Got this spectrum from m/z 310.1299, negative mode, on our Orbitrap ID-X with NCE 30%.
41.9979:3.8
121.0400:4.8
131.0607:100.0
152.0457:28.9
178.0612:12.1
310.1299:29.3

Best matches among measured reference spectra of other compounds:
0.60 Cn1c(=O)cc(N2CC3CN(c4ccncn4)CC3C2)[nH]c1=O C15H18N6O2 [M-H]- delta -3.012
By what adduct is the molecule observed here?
[M-H]-
What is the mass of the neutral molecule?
311.1382
Candidate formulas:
C9H22FN7S2 (+3.1 ppm), C16H17N5O2 (-3.4 ppm), C10H22ClN5O4 (+3.7 ppm), C9H22N5O5P (+4.2 ppm); 14 CHNOPSFCl formulas within 5 ppm
Which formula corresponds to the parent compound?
C16H17N5O2
Assigned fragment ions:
178.0612 C8H8N3O2-, 152.0457 C6H6N3O2-, 131.0607 C8H7N2-
Report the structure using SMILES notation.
Cc1nc2ccccc2n1C1CN(c2cc(=O)n(C)c(=O)[nH]2)C1
